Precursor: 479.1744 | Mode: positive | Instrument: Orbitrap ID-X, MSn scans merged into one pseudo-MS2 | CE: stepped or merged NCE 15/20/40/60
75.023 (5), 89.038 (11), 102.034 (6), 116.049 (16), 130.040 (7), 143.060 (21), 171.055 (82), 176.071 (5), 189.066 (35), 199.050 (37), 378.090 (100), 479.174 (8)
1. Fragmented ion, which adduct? [M+H]+
2. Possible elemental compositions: C25H26N4O4S (-0.7 ppm), C16H26N6O11 (+2.4 ppm), C24H31Cl2F3O2 (+3.8 ppm), C18H30ClF3N2O7 (-4.7 ppm), C25H31FO4S2 (+4.9 ppm); 160 CHNOPSFCl formulas within 5 ppm
3. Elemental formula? C25H26N4O4S
4. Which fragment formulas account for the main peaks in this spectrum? 378.090 C20H16N3O3S+; 89.038 C7H5+; 75.023 C6H3+
5. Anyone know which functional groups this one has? amide; methoxy; thioether; benzene ring; indole; pyrimidine
6. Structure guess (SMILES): COc1ccc(C)cc1-n1c(SCC(=O)NCC2CCCO2)nc2c([nH]c3ccccc32)c1=O
